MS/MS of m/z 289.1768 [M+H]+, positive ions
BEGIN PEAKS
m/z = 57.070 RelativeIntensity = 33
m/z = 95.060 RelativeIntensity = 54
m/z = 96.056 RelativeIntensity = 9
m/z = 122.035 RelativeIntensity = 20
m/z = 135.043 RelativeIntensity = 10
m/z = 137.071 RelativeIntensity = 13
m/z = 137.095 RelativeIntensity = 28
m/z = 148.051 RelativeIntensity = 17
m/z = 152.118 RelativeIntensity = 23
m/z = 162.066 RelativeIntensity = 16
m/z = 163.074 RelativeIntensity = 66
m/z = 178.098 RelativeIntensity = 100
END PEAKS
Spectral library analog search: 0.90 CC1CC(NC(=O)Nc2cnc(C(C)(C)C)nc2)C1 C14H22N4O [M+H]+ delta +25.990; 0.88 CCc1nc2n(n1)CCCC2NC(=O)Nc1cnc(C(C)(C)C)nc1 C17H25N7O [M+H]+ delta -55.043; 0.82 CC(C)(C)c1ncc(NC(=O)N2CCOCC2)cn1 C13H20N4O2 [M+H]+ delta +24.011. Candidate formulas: C14H28N2S2 (+0.5 ppm), C14H20N6O (-1.2 ppm), C19H22F2 (+2.0 ppm), C13H24N2O5 (+3.5 ppm); 6 CHNOPSFCl formulas within 5 ppm. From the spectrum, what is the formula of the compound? C14H20N6O. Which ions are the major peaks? 178.098 C9H12N3O+, 163.074 C8H9N3O+, 95.060 C5H7N2+. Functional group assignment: urea; pyrazole; pyrimidine. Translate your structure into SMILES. O=C(NCc1cnn(C)c1)Nc1cnc(C(C)(C)C)nc1. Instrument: Orbitrap ID-X. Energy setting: 60% (normalized).
